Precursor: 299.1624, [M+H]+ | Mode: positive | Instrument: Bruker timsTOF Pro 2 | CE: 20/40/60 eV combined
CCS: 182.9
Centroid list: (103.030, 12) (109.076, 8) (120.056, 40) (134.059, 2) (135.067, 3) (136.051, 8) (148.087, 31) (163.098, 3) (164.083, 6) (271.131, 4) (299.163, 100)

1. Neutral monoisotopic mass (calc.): 298.1542
2. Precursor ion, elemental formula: C15H19N6O+
3. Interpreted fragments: 271.131 C13H15N6O+, 148.087 C8H10N3+, 120.056 C6H6N3+, 109.076 C6H9N2+, 103.030 C6H3N2+
4. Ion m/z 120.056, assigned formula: C6H6N3+
5. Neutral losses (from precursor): C2H4 (ethylene) to 271.131
6. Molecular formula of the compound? C15H18N6O
7. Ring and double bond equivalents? 10
8. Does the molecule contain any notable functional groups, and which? aniline nitrogen, pyridine, pyrazole
9. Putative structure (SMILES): CCNc1ccc(-c2noc(C(C)c3cnn(C)c3)n2)cn1
10. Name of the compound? N-ethyl-5-{5-[1-(1-methyl-1H-pyrazol-4-yl)ethyl]-1,2,4-oxadiazol-3-yl}pyridin-2-amine
